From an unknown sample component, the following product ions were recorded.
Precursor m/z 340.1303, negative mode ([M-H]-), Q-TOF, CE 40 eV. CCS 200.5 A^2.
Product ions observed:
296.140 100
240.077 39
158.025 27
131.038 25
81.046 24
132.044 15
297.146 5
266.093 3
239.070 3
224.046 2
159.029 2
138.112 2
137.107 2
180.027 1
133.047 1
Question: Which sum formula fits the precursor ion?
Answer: C18H18N3O4-
Question: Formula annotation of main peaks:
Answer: 296.140 C17H18N3O2-; 266.093 C15H12N3O2-; 240.077 C13H10N3O2-; 158.025 C9H4NO2-; 132.044 C8H6NO-; 131.038 C8H5NO-; 81.046 C4H5N2-
Question: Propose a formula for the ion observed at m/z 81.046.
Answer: C4H5N2-
Question: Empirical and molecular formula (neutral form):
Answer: C18H19N3O4
Question: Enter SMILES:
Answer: Cc1nn(C(C)(C)C)cc1C(=O)Nc1ccc2oc(C(=O)O)cc2c1
Question: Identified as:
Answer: 5-(1-tert-butyl-3-methyl-1H-pyrazole-4-amido)-1-benzofuran-2-carboxylic acid
